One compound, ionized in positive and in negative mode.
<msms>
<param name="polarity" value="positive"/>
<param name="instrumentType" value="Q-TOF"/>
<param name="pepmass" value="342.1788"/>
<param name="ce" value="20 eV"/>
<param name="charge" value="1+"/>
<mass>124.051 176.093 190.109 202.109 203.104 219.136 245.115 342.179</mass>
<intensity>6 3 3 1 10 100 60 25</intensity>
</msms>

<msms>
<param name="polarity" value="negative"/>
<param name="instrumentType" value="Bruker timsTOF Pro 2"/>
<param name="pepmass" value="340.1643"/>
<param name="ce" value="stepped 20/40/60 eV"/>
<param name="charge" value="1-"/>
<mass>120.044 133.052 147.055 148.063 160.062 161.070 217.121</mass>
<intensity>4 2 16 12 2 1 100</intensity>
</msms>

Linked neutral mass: 341.1715 from 342.1788 as [M+H]+, 341.1716 from 340.1643 as [M-H]-
{"formula": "C15H19N9O", "fragments": "from the [M-H]- precursor, 217.121 C10H13N6-; 148.063 C6H6N5-", "smiles": "Cc1nc2cncc(N3CCN(C(=O)Nc4cnn(C)c4)CC3)n2n1"}
